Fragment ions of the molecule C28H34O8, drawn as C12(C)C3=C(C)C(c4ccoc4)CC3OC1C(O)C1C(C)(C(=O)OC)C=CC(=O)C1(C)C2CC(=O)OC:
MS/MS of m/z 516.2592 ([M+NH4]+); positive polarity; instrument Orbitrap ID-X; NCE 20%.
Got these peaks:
467.207 (100, C27H31O7+), 449.196 (63, C27H29O6+), 147.080 (49, C10H11O+), 499.232 (12, C28H35O8+), 291.160 (10, C17H23O4+), 81.069 (8, C6H9+), 421.200 (7, C26H29O5+), 431.185 (6, C27H27O5+), 247.133 (6, C15H19O3+)
